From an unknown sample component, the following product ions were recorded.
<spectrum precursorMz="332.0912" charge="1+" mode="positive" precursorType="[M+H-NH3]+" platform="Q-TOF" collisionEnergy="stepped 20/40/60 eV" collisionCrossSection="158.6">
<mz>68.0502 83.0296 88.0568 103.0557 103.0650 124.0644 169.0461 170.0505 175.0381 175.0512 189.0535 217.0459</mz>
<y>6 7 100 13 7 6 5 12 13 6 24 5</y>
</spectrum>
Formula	C15H16F4N2O3
Smiles	NC(=O)C1CC(F)CN1C(=O)CCc1ccccc1OC(F)(F)F
